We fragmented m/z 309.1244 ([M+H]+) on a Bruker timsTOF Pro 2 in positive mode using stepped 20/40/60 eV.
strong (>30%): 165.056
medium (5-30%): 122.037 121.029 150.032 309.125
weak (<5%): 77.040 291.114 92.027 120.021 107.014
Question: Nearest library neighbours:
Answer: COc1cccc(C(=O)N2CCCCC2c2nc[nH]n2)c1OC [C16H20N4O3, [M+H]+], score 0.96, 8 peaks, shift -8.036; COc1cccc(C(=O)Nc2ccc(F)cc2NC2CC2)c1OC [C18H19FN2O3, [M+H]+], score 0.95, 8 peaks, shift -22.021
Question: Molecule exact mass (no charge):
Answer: 308.1161
Question: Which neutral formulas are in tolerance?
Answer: C18H16N2O3 (+3.3 ppm), C10H21ClN6OS (-4.8 ppm), C15H17F5O (-9.2 ppm); 44 CHNOPSFCl formulas within 10 ppm
Question: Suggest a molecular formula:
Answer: C18H16N2O3
Question: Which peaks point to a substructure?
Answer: 77.040 = phenyl
Question: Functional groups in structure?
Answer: amide; methoxy; benzene ring; pyridine
Question: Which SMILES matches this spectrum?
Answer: COc1cccc(C(=O)Nc2cccc3cccnc23)c1OC
